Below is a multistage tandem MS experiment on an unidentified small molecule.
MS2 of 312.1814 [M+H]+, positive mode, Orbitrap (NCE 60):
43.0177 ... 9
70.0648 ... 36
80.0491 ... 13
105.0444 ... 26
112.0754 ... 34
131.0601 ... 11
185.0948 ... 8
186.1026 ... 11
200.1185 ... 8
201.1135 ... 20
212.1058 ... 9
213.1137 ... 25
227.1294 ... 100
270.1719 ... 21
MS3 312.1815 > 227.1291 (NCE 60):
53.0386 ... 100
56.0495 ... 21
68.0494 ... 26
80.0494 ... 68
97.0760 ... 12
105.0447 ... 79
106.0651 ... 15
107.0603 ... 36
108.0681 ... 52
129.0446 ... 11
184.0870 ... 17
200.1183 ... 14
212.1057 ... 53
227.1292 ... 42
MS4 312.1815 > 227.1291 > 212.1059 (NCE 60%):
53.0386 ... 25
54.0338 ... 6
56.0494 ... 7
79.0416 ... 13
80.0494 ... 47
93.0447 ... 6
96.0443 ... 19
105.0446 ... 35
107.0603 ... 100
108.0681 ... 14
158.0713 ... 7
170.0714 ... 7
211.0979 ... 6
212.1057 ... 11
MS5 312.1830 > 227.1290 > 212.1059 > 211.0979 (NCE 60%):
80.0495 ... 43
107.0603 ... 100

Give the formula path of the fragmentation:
C17H22N5O+ -(C4H7NO)-> C13H15N4+ -(CH3)-> C12H12N4+ -(H)-> C12H11N4+
Best-fit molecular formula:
C17H21N5O
Canonical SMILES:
C(C)(=O)N1CCN(c2cc(CC)nc(-c3ccncc3)n2)CC1
